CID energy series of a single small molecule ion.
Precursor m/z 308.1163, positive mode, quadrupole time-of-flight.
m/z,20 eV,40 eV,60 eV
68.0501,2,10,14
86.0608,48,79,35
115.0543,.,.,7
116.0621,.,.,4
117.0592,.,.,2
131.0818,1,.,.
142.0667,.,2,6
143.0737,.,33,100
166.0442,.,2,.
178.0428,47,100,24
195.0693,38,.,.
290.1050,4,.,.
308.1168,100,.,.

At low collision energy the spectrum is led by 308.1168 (C15H19ClN3O2+); at high energy, 143.0737 (C10H9N+) takes over.
Which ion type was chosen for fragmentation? [M+H]+
Which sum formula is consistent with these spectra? C15H18ClN3O2
Inferred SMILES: O=C(NCCc1c[nH]c2ccc(Cl)cc12)C1CC(O)CN1
Name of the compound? N-[2-(5-chloro-1H-indol-3-yl)ethyl]-4-hydroxypyrrolidine-2-carboxamide
